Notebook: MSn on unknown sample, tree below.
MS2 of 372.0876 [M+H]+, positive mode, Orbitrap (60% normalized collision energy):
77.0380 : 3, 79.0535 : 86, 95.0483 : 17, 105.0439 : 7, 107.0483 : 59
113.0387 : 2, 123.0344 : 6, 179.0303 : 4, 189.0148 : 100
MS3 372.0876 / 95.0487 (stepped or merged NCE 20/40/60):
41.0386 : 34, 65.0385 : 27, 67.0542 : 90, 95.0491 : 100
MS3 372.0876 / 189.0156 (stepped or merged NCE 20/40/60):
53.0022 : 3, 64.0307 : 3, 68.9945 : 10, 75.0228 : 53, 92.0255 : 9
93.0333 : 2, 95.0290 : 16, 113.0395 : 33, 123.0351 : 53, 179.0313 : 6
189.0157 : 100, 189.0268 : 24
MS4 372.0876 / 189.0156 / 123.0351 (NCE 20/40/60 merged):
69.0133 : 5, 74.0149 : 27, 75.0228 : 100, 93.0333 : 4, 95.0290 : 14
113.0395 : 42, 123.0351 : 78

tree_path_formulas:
C17H17F3NO3S+, minus C11H10F3NO2S gives C6H7O+
C17H17F3NO3S+, minus C9H13NOS gives C8H4F3O2+
1. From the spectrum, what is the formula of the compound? C17H16F3NO3S
2. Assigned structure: O=C(c1cccc(OC(F)(F)F)c1)N1CCSC(c2ccco2)CC1
